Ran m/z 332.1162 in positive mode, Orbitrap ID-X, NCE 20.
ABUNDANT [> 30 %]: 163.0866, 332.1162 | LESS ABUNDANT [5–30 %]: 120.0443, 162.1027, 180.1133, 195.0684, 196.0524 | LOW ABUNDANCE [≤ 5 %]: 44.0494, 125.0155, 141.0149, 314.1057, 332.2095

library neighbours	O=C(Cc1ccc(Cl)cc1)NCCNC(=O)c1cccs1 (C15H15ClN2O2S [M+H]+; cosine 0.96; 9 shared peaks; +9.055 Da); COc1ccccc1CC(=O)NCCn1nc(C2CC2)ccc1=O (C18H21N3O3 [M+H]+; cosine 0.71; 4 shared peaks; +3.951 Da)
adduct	[M+H]+
neutral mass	331.1088
candidate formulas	C17H18ClN3O2 (+0.5 ppm), C12H15F2N5O4 (-0.9 ppm), C14H22Cl2F3N (+2.4 ppm), C11H22FNO7S (-3.6 ppm); 26 CHNOPSFCl formulas within 5 ppm
formula	C17H18ClN3O2
fragments	195.0684 C10H12ClN2+; 180.1133 C9H14N3O+; 163.0866 C9H11N2O+
smiles	Cc1ccc(C(=O)NCCNC(=O)Cc2ccc(Cl)cc2)cn1
